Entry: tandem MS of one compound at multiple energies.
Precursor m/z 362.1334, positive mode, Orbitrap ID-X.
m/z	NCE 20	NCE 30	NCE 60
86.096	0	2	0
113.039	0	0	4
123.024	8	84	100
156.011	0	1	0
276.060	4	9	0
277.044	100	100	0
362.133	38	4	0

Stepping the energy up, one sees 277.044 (C13H10FN2O2S+) lose its lead to 123.024 (C7H4FO+).
Ion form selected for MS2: [M+H]+
For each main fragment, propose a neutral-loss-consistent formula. 277.044 C13H10FN2O2S+, 123.024 C7H4FO+
Q: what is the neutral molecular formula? C18H20FN3O2S
SMILES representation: O=C(CCc1csc(NC(=O)c2ccc(F)cc2)n1)NC1CCCC1
